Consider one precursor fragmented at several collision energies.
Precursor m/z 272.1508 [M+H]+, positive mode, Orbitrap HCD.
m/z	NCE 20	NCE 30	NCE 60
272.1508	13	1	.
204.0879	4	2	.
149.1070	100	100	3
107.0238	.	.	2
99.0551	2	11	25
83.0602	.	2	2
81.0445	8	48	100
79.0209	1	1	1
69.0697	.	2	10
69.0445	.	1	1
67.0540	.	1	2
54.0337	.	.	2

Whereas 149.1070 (C9H13N2+) is the most intense fragment under gentle conditions, 81.0445 (C4H5N2+) prevails under harsh ones.
Determine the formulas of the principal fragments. 149.1070 C9H13N2+, 81.0445 C4H5N2+, 69.0697 C5H9+
Elemental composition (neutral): C14H17N5O
Predicted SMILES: O=C(NCc1ccn(C2CCCC2)n1)c1cncnc1
